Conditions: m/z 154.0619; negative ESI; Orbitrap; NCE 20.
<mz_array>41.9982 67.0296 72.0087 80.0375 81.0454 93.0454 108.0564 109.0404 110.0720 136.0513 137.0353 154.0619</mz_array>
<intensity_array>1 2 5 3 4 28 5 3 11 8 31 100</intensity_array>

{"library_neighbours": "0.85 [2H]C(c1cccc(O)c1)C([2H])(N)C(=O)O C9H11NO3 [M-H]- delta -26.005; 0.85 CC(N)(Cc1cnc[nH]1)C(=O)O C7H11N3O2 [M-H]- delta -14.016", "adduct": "[M-H]-", "neutral_mass": "155.0695", "formula": "C6H9N3O2", "fragments": "137.0353 C6H5N2O2-; 136.0513 C6H6N3O-; 110.0720 C5H8N3-; 108.0564 C5H6N3-; 93.0454 C5H5N2-", "rdbe": "4", "smiles": "NC(Cc1cnc[nH]1)C(=O)O", "name": "L-histidine"}
